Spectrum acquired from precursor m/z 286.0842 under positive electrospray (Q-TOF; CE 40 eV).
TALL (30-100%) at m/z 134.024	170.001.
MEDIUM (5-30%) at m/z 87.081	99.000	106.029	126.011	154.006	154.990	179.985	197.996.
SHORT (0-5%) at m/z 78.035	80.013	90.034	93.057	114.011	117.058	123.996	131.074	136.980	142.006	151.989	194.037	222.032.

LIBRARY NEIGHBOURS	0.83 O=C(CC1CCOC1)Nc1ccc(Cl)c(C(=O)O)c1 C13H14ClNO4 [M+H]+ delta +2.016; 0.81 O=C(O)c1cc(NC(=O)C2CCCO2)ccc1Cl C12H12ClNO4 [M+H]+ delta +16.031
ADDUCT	[M+H]+
FORMULA	C13H16ClNO4
SMILES	c1c(NC(=O)C(CC)OCC)ccc(Cl)c1C(=O)O
NAME	2-chloro-5-(2-ethoxybutanamido)benzoic acid
